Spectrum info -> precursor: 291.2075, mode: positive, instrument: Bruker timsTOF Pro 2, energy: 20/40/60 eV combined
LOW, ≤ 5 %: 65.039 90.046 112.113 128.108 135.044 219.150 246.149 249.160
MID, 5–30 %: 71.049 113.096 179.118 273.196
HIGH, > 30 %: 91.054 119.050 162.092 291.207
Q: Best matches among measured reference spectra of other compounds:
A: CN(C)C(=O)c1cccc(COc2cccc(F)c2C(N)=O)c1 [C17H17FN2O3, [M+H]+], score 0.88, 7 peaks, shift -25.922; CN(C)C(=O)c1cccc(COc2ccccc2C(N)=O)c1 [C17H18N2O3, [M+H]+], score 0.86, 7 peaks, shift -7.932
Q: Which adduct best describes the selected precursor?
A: [M+H]+
Q: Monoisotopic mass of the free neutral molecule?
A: 290.1994
Q: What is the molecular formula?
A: C17H26N2O2
Q: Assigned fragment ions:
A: 162.092 C10H12NO+, 119.050 C8H7O+, 91.054 C7H7+
Q: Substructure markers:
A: 91.054 = benzyl/tropylium
Q: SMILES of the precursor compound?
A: CCC(NCc1cccc(C(=O)N(C)C)c1)C1CCCO1
Q: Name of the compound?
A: N,N-dimethyl-3-({[1-(oxolan-2-yl)propyl]amino}methyl)benzamide
